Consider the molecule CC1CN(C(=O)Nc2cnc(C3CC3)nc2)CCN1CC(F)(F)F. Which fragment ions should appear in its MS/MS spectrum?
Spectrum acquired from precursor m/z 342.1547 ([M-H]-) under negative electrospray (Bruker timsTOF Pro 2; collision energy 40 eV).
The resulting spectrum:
**S (30-100%)** 134.0723, 160.0524, 342.1534
**M (5-30%)** 86.0412, 322.1497
**W (0-5%)** 95.0622, 132.0561, 121.0782, 66.0357, 134.0365, 80.0504, 68.9954
CCS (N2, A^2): 193.2
